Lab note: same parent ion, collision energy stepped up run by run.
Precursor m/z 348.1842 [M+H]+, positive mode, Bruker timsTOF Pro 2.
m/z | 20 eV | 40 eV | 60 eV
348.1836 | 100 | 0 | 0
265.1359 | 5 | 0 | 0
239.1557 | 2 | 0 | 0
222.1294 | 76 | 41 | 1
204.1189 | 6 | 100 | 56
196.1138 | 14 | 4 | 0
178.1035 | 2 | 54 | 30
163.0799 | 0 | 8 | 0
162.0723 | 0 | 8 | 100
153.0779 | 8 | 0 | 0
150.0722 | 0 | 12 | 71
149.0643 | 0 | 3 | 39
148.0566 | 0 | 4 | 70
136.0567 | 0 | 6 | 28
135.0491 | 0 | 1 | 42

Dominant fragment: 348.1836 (C17H23FN5O2+) at low energy, 162.0723 (C10H9FN+) at high energy.
Which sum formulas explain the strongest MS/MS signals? 222.1294 C13H17FNO+, 204.1189 C13H15FN+, 196.1138 C11H15FNO+, 178.1035 C11H13FN+, 162.0723 C10H9FN+, 150.0722 C9H9FN+, 149.0643 C9H8FN+, 148.0566 C9H7FN+. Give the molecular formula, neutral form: C17H22FN5O2. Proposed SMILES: c1(F)ccc(N2CCC(O)CC2)c(C(C)NC(=O)Nc2cn[nH]c2)c1.
